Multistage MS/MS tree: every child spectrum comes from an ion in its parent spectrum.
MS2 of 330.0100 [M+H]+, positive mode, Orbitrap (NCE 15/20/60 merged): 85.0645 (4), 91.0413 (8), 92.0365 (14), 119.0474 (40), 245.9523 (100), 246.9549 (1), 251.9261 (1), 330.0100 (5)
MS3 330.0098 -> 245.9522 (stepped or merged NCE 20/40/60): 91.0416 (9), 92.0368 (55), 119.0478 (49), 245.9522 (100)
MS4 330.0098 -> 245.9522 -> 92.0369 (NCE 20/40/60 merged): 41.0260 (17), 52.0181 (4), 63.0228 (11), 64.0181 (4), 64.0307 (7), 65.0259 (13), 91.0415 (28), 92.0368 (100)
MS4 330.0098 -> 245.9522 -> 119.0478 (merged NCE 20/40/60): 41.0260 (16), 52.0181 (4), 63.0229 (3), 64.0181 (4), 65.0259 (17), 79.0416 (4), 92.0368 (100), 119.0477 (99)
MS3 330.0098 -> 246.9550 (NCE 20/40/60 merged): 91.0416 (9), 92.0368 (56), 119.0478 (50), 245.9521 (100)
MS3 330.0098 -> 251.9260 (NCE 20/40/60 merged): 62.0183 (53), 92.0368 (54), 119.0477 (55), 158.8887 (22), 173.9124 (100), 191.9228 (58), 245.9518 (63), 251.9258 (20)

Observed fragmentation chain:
C11H13IN3O+ -(C5H8O)-> C6H5IN3+ -(I)-> C6H5N3+
- Neutral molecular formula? C11H12IN3O
- SMILES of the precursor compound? Ic1nn(C2CCCCO2)c2cccnc12
